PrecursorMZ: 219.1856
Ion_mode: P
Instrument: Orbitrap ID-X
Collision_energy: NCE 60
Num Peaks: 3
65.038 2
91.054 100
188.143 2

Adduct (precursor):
[M+H]+
Monoisotopic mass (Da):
218.1783
Proposed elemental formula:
C14H22N2
Fragment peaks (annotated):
91.054 C7H7+
Precursor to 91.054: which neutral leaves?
C7H16N2
Annotated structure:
CNC1CN(Cc2ccccc2)CCC1C
So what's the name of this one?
1-BENZYL-N,4-DIMETHYLPIPERIDIN-3-AMINE
